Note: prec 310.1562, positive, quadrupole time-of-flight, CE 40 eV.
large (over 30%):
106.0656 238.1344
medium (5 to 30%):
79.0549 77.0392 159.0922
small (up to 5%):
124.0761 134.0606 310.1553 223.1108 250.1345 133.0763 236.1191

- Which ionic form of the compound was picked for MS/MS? [M+H]+
- Monoisotopic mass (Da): 309.1477
- Diagnostic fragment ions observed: 77.0392 = phenyl
- Write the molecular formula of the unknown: C18H19N3O2
- SMILES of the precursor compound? Cc1cnc(C(=O)N2CCC(=O)N(C)c3ccccc32)cc1C
